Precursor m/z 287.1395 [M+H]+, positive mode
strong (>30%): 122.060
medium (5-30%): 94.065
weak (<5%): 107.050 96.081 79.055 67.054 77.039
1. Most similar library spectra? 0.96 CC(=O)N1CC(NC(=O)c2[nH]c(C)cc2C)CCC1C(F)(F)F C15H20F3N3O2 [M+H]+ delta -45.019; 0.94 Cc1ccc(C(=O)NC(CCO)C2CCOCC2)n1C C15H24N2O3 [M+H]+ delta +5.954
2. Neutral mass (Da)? 286.1317
3. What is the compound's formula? C16H18N2O3
4. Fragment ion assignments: 122.060 C7H8NO+, 107.050 C7H7O+, 96.081 C6H10N+, 94.065 C6H8N+
5. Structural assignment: Cc1ccc(C(=O)NC(CC(=O)O)c2ccccc2)n1C
6. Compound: 3-[(1,5-dimethyl-1H-pyrrol-2-yl)formamido]-3-phenylpropanoic acid
7. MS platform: Bruker timsTOF Pro 2
8. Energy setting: 40 eV
9. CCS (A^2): 166.2
